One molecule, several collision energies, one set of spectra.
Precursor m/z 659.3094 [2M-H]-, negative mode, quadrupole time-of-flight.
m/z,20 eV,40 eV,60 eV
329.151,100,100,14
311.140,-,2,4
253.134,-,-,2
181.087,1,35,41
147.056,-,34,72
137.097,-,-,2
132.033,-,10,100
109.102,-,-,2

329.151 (C18H21N2O4-) dominates at low energy and 132.033 (C7H4N2O-) at high energy.
{"fragments": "329.151 C18H21N2O4-, 181.087 C10H13O3-, 147.056 C8H7N2O-, 132.033 C7H4N2O-", "formula": "C18H22N2O4", "smiles": "COc1ccc(C#N)cc1NC(=O)CC1(C(=O)O)CCCCCC1"}
